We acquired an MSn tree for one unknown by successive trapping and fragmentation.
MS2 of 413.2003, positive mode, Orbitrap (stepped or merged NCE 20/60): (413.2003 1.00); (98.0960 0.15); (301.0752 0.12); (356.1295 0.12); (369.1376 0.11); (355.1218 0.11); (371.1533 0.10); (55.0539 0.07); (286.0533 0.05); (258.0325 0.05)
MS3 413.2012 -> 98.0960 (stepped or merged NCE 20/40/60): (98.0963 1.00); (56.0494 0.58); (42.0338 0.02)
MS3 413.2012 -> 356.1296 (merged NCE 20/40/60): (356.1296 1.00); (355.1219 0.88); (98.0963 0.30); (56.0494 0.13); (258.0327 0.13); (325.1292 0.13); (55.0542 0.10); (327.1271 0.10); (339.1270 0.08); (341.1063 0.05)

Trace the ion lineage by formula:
C22H29N4O2S+ -(C16H17N3O2S)-> C6H12N+
C22H29N4O2S+ -(C4H9)-> C18H20N4O2S+
Q: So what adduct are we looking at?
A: [M+H]+
Q: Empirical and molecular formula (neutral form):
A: C22H28N4O2S
Q: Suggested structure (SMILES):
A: CCCOc1ccc(-c2nc(SC)nc(N3CCC(C)CC3)c2C#N)cc1OC
